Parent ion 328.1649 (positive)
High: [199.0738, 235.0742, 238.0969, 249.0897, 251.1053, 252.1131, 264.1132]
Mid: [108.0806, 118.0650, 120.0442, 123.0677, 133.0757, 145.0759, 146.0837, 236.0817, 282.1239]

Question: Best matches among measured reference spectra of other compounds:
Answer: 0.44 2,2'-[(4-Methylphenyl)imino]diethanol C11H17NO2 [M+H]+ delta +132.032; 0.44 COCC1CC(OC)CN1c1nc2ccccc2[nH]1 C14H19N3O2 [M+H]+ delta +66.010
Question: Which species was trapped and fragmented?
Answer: [M+H]+
Question: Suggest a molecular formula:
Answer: C18H21N3O3
Question: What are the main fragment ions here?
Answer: 282.1239 C16H16N3O2+, 264.1132 C16H14N3O+, 252.1131 C15H14N3O+, 238.0969 C14H12N3O+, 199.0738 C11H9N3O+
Question: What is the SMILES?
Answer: c1ccc(NC(=O)c2cc(C3CCOCC3)ncn2)c(OCC)c1
Question: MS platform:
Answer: Orbitrap ID-X
Question: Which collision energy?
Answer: NCE 60%
